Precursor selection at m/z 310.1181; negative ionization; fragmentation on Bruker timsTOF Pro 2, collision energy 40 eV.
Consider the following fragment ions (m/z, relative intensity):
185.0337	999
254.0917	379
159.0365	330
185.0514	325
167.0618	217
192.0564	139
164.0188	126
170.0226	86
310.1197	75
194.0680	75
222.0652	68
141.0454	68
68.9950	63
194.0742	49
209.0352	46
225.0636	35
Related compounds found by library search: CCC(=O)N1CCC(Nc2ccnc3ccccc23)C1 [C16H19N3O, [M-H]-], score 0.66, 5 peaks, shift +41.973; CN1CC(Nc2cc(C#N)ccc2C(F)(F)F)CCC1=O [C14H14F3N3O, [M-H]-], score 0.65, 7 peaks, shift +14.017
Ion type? [M-H]-
Formulas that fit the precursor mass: C10H22FN5OS2 (+1.3 ppm), C15H16F3N3O (+2.7 ppm), C8H13F4N9 (+7.6 ppm); 36 CHNOPSFCl formulas within 10 ppm
Determine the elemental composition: C15H16F3N3O
For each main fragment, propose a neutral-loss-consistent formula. 254.0917 C12H11F3N3-, 185.0337 C8H4F3N2-, 159.0365 C9H4FN2-
SMILES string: CCC(=O)N1CCC(Nc2cc(C#N)ccc2C(F)(F)F)C1
